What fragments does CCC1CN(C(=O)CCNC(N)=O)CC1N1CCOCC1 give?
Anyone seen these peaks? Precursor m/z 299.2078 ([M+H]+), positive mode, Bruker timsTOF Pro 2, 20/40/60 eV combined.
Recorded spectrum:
[88.076 7, 98.097 85, 100.076 9, 129.103 6, 152.108 11, 183.113 8, 185.165 10, 195.113 13, 239.176 23, 256.202 58, 282.182 100, 299.208 31]
Ion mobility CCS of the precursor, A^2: 163.5
